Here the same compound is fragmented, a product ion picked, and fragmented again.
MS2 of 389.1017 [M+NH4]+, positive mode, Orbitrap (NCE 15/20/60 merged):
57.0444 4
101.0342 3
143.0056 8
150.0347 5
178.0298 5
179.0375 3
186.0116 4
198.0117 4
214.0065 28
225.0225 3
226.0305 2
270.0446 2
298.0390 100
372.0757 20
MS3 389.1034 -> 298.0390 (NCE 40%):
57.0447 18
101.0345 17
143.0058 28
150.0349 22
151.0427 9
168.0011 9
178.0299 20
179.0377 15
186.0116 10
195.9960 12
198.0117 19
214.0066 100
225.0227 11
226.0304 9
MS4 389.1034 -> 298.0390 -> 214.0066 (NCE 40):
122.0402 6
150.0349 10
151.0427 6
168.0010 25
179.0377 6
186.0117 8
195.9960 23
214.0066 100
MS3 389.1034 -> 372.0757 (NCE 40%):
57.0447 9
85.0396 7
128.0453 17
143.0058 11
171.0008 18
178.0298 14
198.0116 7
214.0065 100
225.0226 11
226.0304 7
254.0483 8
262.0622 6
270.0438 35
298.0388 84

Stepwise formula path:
C15H19ClFN4O5+ -(C3H9NO2)-> C12H10ClFN3O3+
C15H19ClFN4O5+ -(H3N)-> C15H16ClFN3O5+
formula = C15H15ClFN3O5
smiles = CCOC(=O)C(C)Oc1cc(-n2c(=O)cnn(C)c2=O)c(F)cc1Cl
